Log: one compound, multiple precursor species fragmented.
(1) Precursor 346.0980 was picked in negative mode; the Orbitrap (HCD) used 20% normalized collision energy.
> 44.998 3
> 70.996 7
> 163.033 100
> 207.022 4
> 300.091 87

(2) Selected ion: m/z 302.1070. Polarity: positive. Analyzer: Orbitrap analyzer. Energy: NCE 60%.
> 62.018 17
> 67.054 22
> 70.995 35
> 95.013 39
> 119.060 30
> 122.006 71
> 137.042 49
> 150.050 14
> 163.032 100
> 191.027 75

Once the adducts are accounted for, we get 301.0998 from 346.0980 as [M+HCOO]-, 301.0997 from 302.1070 as [M+H]+.
Which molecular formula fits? C14H15N5OS
Fragment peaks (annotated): from the [M+HCOO]- precursor, 300.091 C14H14N5OS-
Which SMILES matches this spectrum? Cc1nc(-n2cccc2)sc1C(=O)NCCn1cccn1
